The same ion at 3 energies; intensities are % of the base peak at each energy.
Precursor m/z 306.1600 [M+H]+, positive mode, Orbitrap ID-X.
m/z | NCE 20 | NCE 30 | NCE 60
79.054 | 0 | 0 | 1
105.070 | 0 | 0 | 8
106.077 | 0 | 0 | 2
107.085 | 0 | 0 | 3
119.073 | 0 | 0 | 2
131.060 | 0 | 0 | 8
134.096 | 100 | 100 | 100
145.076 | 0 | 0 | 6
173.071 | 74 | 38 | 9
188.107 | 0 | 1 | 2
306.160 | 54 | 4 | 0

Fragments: 173.071 C10H9N2O+; 134.096 C9H12N+
Formula: C19H19N3O
Smiles: Cc1cccc(N2CC(c3nc4ccccc4[nH]3)CC2=O)c1C
